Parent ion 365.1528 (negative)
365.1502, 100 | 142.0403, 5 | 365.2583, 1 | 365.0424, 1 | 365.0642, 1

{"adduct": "[M-H]-", "neutral_mass": "366.1593", "formula": "C22H18N6", "rdbe": "17", "smiles": "c1(C#N)ccc(Nc2nccc(Nc3c(C)cc(C=CC#N)cc3C)n2)cc1", "name": "Rilpivirine", "instrument": "Orbitrap ID-X", "collision_energy": "20% (normalized)"}
